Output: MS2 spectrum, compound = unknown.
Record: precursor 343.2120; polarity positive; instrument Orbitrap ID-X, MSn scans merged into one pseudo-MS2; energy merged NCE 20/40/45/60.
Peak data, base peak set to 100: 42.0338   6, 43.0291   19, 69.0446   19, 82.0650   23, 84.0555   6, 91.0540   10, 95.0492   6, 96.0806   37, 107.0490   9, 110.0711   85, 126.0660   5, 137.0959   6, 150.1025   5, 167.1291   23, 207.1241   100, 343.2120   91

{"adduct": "[M+H]+", "formula": "C19H26N4O2", "smiles": "CC(C)c1cccc(OCC(=O)N2CCC(c3nncn3C)CC2)c1", "name": "1-[4-(4-methyl-4H-1,2,4-triazol-3-yl)piperidin-1-yl]-2-[3-(propan-2-yl)phenoxy]ethan-1-one"}
